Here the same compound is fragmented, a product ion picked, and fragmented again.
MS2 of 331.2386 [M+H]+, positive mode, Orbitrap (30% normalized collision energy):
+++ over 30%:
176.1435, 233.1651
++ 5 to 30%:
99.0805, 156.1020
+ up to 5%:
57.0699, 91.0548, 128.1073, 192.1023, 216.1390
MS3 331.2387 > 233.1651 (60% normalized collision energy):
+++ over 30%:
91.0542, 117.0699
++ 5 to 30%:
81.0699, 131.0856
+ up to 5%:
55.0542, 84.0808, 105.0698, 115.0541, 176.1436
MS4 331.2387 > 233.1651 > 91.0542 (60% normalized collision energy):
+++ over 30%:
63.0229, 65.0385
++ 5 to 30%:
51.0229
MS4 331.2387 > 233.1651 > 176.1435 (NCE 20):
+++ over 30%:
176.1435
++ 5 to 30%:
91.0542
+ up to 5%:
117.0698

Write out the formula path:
C20H31N2O2+ -(C6H10O)-> C14H21N2O+ -(C7H14N2O)-> C7H7+
C20H31N2O2+ -(C6H10O)-> C14H21N2O+ -(C2H3NO)-> C12H18N+
Formula:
C20H30N2O2
Deduced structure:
N(CC(=O)N1CCCC1CCc1ccccc1)C(=O)CC(C)(C)C
